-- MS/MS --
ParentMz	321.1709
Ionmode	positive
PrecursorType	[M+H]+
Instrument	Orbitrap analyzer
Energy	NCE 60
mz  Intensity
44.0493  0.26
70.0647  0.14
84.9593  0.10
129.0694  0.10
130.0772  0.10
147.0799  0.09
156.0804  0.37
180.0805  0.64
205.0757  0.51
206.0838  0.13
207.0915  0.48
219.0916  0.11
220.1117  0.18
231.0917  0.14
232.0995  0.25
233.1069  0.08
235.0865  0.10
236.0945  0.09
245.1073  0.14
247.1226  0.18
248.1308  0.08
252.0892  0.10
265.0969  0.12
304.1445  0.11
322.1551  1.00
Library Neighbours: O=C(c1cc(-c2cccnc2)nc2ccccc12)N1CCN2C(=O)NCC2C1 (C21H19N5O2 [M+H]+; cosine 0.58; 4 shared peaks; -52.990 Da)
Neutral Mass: 320.1637
Candidate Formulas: C19H20N4O (-0.3 ppm), C19H28S2 (+1.2 ppm), C11H24N6O3S (+1.8 ppm), C13H25ClF4N2 (-1.9 ppm), C12H17FN10 (+4.5 ppm); 15 CHNOPSFCl formulas within 5 ppm
Formula: C19H20N4O
Class: Piperidines / Phenylpiperidines
Smiles: NC(=O)c1cccc2cn(-c3ccc(C4CCCNC4)cc3)nc12
Name: Niraparib
